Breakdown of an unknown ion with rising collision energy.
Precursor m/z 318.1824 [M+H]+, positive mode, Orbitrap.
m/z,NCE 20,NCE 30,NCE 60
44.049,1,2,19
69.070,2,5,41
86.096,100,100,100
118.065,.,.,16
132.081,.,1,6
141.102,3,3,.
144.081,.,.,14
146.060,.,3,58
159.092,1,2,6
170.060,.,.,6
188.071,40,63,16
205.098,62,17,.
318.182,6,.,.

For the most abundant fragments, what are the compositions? 205.098 C11H13N2O2+; 188.071 C11H10NO2+; 146.060 C9H8NO+; 144.081 C10H10N+; 118.065 C8H8N+; 86.096 C5H12N+; 69.070 C5H9+; 44.049 C2H6N+. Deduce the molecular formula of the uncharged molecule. C17H23N3O3. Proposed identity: isoleucyltryptophan. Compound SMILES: CCC(C)C(N)C(=O)NC(Cc1c[nH]c2ccccc12)C(=O)O.
